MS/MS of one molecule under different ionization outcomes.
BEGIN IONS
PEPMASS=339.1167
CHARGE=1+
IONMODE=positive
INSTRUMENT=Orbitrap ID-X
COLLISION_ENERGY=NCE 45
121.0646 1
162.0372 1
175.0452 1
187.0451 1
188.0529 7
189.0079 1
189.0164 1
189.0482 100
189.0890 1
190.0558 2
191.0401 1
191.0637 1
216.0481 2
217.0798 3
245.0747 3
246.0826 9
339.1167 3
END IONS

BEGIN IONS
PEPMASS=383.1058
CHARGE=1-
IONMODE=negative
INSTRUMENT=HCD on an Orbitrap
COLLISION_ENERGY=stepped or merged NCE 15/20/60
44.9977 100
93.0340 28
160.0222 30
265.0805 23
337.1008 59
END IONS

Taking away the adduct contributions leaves 338.1094 from 339.1167 as [M+H]+, 338.1076 from 383.1058 as [M+HCOO]-.
Molecular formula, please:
C19H18N2O2S
Assigned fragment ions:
from the [M+H]+ precursor, 246.0826 C13H14N2OS+; 217.0798 C12H13N2S+; 189.0482 C10H9N2S+
Top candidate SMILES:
c1(CNC(=O)C(C)Oc2ccccc2)ccnc(-c2ccsc2)c1
